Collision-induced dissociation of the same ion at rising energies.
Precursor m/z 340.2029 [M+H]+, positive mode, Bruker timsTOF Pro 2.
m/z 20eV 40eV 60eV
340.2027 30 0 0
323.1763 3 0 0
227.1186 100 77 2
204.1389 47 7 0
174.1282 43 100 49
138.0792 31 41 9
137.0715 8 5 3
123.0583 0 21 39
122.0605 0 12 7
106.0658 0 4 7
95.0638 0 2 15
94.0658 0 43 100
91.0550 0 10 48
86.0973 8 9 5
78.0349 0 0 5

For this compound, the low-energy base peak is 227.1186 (C14H15N2O+) and the high-energy base peak is 94.0658 (C6H8N+).
Which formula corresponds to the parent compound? C20H25N3O2. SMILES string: Cn1ccc(CNC(C(=O)N2CCCCC2)c2ccccc2)cc1=O. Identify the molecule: 1-methyl-4-({[2-oxo-1-phenyl-2-(piperidin-1-yl)ethyl]amino}methyl)-1,2-dihydropyridin-2-one.
